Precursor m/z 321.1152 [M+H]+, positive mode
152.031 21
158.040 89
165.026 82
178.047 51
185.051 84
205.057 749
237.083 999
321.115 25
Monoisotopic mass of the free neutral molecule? 320.1085. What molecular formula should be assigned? C15H14F2N4O2. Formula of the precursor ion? C15H15F2N4O2+. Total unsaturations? 10. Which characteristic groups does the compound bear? methoxy, aniline nitrogen, nitrile, benzene ring, pyrrolidine, aryl fluoride. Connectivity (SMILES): COC1CC(c2nnc(C)o2)N(c2c(F)cc(C#N)cc2F)C1. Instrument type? Orbitrap ID-X. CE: merged NCE 15/20/60.
